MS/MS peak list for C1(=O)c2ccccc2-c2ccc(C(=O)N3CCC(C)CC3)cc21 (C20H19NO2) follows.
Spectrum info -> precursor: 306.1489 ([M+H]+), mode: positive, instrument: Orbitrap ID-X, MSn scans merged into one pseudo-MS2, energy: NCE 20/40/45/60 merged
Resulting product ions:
<5%: m/z 95.049 [C6H7O+]
5-30%: m/z 55.054 [C4H7+] 77.038 [C6H5+] 98.015 179.049 [C13H7O+] 197.060 [C13H9O2+]
>30%: m/z 150.046 [C12H6+] 151.054 [C12H7+] 169.065 [C12H9O+] 207.044 [C14H7O2+] 306.149 [C20H20NO2+]
